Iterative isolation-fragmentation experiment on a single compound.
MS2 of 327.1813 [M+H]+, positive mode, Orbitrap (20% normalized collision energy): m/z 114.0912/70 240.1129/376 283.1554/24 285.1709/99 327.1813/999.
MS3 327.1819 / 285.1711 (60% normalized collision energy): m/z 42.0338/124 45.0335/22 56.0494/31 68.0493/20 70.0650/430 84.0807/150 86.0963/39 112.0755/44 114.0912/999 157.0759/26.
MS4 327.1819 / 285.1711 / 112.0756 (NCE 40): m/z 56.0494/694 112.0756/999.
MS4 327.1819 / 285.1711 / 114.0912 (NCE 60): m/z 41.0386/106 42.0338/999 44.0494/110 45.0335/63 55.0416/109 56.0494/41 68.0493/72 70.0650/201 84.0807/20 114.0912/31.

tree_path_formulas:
C18H23N4O2+, minus C2H2O gives C16H21N4O+, minus C10H11N3 gives C6H10NO+
C18H23N4O2+, minus C2H2O gives C16H21N4O+, minus C10H9N3 gives C6H12NO+
Formula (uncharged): C18H22N4O2
Any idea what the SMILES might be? CC(=O)c1c(C)nn2c3ccccc3n(CCN3CCOCC3)c12
